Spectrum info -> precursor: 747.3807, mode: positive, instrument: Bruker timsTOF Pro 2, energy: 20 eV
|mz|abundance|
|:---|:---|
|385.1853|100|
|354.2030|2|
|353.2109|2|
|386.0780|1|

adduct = [2M+Na]+
formula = C18H26N4O4
rdbe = 8
